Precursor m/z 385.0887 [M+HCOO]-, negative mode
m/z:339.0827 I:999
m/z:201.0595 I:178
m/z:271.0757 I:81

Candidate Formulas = C15H15ClF2N4O (+0.7 ppm), C7H13F5N6O4 (-4.0 ppm), C13H20ClF2N2O2P (-4.1 ppm), C10H15ClF6N4 (+4.6 ppm); 48 CHNOPSFCl formulas within 5 ppm
Formula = C15H15ClF2N4O
Fragments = 339.0827 C15H14ClF2N4O-; 271.0757 C14H12ClN4-; 201.0595 C7H7F2N4O-
Neutral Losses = CH2O2 (formic acid from the adduct) to 339.0827
Smiles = c1cc(C2CN(C(=O)Nc3cnn(C)c3C(F)F)C2)ccc1Cl
Instrument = Orbitrap ID-X
Collision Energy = NCE 20%
